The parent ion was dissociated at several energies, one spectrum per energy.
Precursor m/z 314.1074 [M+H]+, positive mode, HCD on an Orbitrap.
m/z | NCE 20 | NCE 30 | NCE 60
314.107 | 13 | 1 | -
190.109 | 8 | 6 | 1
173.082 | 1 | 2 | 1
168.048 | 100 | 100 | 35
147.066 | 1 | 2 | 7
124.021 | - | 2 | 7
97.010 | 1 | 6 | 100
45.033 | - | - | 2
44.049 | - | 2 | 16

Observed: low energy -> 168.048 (C8H10NOS+) base peak; high energy -> 97.010 (C5H5S+) base peak.
fragments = 168.048 C8H10NOS+, 97.010 C5H5S+, 44.049 C2H6N+
formula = C15H15N5OS
smiles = C(Cn1ccc(-c2cnccn2)n1)NC(=O)Cc1ccsc1
